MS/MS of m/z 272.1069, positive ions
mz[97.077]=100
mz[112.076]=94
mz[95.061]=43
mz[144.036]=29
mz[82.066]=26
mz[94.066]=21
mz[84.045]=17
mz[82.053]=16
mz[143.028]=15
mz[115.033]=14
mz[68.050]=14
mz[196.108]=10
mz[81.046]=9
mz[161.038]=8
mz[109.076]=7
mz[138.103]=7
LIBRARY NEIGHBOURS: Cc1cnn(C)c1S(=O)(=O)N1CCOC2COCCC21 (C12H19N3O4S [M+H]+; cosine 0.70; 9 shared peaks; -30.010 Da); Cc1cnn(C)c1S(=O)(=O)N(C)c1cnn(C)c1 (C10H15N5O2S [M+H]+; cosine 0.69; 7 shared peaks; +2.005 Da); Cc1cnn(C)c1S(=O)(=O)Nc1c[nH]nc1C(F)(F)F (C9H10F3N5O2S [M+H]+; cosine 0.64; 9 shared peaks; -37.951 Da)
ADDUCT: [M+H]+
FORMULA: C11H17N3O3S
FRAGMENTS: 112.076 C6H10NO+; 97.077 C5H9N2+; 95.061 C5H7N2+
SMILES: Cc1cnn(C)c1S(=O)(=O)N1CCOCC12CC2
INSTRUMENT: Bruker timsTOF Pro 2
COLLISION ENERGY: 40 eV
CCS: 156.7
